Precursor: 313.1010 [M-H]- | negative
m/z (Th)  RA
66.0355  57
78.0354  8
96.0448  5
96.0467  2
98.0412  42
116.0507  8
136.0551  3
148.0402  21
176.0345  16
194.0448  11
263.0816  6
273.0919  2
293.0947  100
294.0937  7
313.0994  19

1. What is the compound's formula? C14H16F2N2O4
2. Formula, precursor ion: C14H15F2N2O4-
3. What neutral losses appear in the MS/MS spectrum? FH (hydrogen fluoride) to 293.0947
4. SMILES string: O=C(NCc1ccc2c(c1)OCO2)N1CC(F)(F)CC1CO
5. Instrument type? Bruker timsTOF Pro 2
6. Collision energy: 20/40/60 eV combined
7. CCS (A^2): 171.7
